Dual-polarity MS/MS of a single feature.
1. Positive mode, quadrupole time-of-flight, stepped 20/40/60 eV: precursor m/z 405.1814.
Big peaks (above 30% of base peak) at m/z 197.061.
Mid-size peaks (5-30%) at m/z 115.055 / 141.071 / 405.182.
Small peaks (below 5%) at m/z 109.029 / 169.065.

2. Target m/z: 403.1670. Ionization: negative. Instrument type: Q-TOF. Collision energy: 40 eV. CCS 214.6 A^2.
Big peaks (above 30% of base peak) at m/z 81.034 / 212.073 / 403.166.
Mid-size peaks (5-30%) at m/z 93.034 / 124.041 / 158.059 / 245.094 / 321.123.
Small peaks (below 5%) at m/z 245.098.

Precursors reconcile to 404.1741 from 405.1814 as [M+H]+; 404.1743 from 403.1670 as [M-H]-.
1. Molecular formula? C24H24N2O4
2. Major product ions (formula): from the [M+H]+ precursor, 197.061 C13H9O2+, 141.071 C11H9+, 109.029 C6H5O2+
3. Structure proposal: Cc1occc1C(=O)NC1CCN(C(=O)c2ccc(Oc3ccccc3)cc2)CC1
